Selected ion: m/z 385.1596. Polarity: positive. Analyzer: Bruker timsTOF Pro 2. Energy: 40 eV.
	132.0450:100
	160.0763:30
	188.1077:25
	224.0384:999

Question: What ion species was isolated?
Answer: [M+H]+
Question: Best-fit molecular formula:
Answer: C21H24N2O3S
Question: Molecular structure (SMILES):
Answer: CCc1cccc2c1N(C(=O)c1ccc(N3CCCS3(=O)=O)cc1)CCC2
Question: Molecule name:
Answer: 2-[4-(8-ethyl-1,2,3,4-tetrahydroquinoline-1-carbonyl)phenyl]-1lambda6,2-thiazolidine-1,1-dione
